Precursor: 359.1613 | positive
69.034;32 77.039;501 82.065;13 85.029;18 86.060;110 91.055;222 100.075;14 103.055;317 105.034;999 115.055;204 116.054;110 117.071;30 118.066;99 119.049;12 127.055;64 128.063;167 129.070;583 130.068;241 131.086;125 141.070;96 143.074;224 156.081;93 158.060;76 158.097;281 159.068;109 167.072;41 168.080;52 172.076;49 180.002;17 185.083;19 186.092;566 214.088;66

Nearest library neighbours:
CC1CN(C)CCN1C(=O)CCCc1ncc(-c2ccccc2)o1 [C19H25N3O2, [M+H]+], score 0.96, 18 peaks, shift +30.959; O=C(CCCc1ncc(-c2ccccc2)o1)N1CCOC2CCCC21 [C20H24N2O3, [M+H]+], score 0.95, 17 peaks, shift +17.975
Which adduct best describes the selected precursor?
[M+H]+
Which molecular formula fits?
C19H22N2O5
Which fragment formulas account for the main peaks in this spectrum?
186.092 C12H12NO+; 158.097 C11H12N+; 143.074 C10H9N+; 86.060 C4H8NO+; 77.039 C6H5+
Q: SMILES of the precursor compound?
O=C(O)CC1CN(C(=O)CCCc2ncc(-c3ccccc3)o2)CCO1
Which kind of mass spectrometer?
Bruker timsTOF Pro 2
CE:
60 eV
CCS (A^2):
190.5
